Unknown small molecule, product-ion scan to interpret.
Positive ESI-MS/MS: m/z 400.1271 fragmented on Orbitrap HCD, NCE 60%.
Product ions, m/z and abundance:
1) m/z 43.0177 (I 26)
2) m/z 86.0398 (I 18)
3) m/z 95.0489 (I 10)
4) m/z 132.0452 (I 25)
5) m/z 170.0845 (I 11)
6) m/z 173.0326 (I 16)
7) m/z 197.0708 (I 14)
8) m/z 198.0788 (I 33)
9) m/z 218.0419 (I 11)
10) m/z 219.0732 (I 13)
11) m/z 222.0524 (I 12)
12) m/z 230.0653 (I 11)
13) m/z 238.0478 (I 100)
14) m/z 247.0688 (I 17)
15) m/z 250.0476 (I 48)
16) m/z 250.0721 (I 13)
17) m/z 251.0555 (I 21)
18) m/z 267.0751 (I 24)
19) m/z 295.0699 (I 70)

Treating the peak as [M+H]+ leaves a neutral of 400.1271 - 1.0073 = 399.1198 Da.
Elemental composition C18H17F4N3O3 (-2.0 ppm, RDBE 10), picked from 77 formulas within 5 ppm.
Breaking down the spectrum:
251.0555 C13H8F3NO+, loss of C5H10FN2O2
250.0476 C13H7F3NO+, loss of C5H11FN2O2
238.0478 C12H7F3NO+, loss of C6H11FN2O2
198.0788 C12H10N2O+, loss of C6H8F4NO2
132.0452 C5H7FNO2+, loss of C13H11F3N2O
86.0398 C4H5FN+, loss of C14H13F3N2O3
43.0177 C2H3O+, loss of C16H15F4N3O2
Substructures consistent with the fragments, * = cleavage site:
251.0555 *Cc1cc(Oc2cccc(*)c2)nc(C(F)(F)F)c1
250.0476 *Cc1cc(Oc2cccc(*)c2)nc(C(F)(F)F)c1
238.0478 *c1cccc(Oc2cc(*)cc(C(F)(F)F)n2)c1
198.0788 *c1cccc(Oc2cc(CN)cc(*)n2)c1
Identified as NCc1cc(Oc2cccc(C(=O)N3CC(O)C(F)C3)c2)nc(C(F)(F)F)c1 (molecular formula C18H17F4N3O3).
